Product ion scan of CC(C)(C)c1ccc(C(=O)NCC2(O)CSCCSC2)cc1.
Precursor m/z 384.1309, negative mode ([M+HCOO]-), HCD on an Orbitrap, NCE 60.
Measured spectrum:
[[44.998, 100] [58.996, 37][C2H3S-] [107.050, 3][C7H7O-] [175.112, 3][C12H15O-] [176.107, 10][C11H14NO-] [214.123, 14][C14H16NO-] [230.118, 5][C14H16NO2-] [232.134, 11][C14H18NO2-] [244.134, 5][C15H18NO2-] [260.111, 3][C15H18NOS-] [292.083, 2][C15H18NOS2-]]
